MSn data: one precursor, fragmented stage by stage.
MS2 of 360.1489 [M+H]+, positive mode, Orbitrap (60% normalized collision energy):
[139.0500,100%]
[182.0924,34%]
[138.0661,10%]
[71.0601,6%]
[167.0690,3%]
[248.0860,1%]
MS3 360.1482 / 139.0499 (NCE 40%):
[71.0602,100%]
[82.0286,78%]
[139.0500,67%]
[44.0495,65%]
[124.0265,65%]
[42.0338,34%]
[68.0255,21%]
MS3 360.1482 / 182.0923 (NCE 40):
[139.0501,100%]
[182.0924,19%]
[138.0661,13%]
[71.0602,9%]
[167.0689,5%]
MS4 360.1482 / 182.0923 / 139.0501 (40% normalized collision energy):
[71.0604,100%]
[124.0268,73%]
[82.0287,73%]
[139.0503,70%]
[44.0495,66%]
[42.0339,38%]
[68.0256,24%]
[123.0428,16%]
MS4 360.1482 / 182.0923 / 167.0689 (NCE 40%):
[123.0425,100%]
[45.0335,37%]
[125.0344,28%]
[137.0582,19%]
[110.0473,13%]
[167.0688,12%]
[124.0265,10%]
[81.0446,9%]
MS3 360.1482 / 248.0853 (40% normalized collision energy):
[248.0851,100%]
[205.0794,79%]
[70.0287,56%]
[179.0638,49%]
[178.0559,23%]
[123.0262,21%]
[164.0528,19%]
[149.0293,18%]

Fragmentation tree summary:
C17H22N5O2S+, minus C11H15N3S gives C6H7N2O2+
C17H22N5O2S+, minus C9H10N2S gives C8H12N3O2+, minus C2H5N gives C6H7N2O2+
C17H22N5O2S+, minus C9H10N2S gives C8H12N3O2+, minus CH3 gives C7H9N3O2+
C17H22N5O2S+, minus C5H8N2O gives C12H14N3OS+
1. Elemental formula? C17H21N5O2S
2. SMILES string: COc1nn(C)cc1C(=O)NCCn1nc(C)c(-c2cccs2)c1C
